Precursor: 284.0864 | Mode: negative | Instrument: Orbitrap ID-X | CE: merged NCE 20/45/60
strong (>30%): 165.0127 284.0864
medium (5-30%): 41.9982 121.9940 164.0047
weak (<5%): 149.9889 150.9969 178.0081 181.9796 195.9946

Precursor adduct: [M-H]-
Monoisotopic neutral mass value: 285.0936
Interpret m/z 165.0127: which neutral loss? C8H9N
Determine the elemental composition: C15H15N3OS
Substructures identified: secondary amine; benzene ring; thiophene; pyrimidine
Top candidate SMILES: CC(NCc1nc(=O)c2sccc2[nH]1)c1ccccc1
